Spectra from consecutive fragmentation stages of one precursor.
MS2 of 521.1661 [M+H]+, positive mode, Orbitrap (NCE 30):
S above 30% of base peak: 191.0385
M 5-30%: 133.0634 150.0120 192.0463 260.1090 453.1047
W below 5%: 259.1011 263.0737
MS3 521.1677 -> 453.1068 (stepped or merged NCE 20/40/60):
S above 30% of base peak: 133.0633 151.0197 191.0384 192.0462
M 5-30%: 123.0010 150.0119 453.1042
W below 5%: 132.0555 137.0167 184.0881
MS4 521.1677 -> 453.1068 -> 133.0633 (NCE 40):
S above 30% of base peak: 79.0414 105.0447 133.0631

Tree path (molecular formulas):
C27H29N4O3S2+ -(C5H8)-> C22H21N4O3S2+
Question: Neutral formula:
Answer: C27H28N4O3S2
Question: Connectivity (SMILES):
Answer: Cc1cc(OCc2nnc(SC3CCCC3)n2-c2cccnc2)ccc1-c1ccc(S(C)(=O)=O)cc1
